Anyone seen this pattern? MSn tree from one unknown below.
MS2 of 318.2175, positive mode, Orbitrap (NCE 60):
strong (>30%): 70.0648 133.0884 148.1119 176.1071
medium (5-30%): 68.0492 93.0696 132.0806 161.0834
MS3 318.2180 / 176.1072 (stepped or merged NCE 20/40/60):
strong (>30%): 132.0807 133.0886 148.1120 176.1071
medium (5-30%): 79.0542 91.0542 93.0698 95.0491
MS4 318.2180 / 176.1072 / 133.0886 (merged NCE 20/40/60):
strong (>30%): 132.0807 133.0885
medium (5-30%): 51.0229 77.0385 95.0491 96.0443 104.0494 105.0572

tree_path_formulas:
C18H28N3O2+, minus C7H14N2O gives C11H14NO+, minus C2H3O gives C9H11N+
adduct: [M+H]+
formula: C18H27N3O2
smiles: C1CCN(C(=O)c2ccc(C(C)C)nc2CC)CCN1C(C)=O
